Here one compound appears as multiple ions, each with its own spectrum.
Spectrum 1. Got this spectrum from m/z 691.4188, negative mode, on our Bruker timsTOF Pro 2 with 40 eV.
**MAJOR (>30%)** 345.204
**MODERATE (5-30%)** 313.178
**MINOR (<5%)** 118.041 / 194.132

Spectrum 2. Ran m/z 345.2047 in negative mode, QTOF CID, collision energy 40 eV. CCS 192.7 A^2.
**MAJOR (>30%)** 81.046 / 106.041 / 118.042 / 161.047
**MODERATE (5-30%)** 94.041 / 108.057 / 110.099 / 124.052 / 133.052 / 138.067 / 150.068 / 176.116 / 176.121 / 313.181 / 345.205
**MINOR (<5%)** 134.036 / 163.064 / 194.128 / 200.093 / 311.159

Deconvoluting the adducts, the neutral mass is 346.2130 from 691.4188 as [2M-H]-, 346.2120 from 345.2047 as [M-H]-.
Formula: C17H26N6O2
Major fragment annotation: from the [M-H]- precursor, 161.047 C7H5N4O-, 133.052 C6H5N4-, 118.042 C6H4N3-, 106.041 C5H4N3-, 81.046 C4H5N2-
Give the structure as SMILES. C1(c2ncn[nH]2)CC(OC)CN1C(=O)c1cc(C)nn1C(CC)CC
